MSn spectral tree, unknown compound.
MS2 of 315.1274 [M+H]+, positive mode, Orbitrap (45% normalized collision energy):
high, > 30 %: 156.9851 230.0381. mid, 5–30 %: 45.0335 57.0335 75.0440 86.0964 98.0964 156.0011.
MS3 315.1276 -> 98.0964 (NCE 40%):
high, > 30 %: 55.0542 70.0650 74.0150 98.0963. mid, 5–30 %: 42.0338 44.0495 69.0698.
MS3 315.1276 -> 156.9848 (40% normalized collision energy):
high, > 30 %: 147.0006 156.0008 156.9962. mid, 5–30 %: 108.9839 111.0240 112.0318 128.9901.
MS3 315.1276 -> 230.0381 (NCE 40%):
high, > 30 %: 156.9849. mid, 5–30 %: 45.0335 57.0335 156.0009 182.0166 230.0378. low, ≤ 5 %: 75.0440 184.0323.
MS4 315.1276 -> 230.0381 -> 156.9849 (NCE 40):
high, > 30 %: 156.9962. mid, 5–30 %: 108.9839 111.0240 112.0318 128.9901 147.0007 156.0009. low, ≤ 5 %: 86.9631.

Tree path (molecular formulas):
C15H21ClFN2O2+ -(C9H9ClFNO2)-> C6H12N+
C15H21ClFN2O2+ -(C8H18N2O)-> C7H3ClFO+
C15H21ClFN2O2+ -(C5H11N)-> C10H10ClFNO2+ -(C3H7NO)-> C7H3ClFO+
1. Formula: C15H20ClFN2O2
2. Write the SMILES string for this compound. O=C(NC(CO)CN1CCCCC1)c1cc(F)cc(Cl)c1
